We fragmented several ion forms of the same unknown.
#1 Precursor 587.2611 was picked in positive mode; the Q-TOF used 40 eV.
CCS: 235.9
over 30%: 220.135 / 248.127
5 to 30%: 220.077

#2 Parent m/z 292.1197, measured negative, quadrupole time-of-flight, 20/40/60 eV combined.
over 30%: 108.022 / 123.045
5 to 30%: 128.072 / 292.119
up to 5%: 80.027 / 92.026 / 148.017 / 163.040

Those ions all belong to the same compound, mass 293.1269 from 587.2611 as [2M+H]+; 293.1270 from 292.1197 as [M-H]-.
1. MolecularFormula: C15H19NO5
2. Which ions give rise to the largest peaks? from the [2M+H]+ precursor, 248.127 C14H18NO3+; 220.135 C13H18NO2+
3. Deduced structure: COc1cccc(OCC(=O)N2CCCC2(C)C(=O)O)c1
